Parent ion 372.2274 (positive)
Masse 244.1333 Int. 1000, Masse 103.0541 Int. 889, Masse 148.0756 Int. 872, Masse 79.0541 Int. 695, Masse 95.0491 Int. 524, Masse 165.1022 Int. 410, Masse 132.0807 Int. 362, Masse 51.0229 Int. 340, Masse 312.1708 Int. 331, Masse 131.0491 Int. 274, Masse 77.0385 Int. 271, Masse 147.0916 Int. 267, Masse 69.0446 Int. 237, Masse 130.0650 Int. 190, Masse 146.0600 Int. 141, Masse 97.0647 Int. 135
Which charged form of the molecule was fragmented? [M+H]+. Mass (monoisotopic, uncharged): 371.2209. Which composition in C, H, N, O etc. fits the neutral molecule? C21H29N3O3. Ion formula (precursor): C21H30N3O3+. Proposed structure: CC(C)OCc1ccccc1CC(=O)NC1CC(Cn2cccn2)CC1O. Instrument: Orbitrap ID-X, MSn scans merged into one pseudo-MS2. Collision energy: NCE 20/30/40/60 merged.
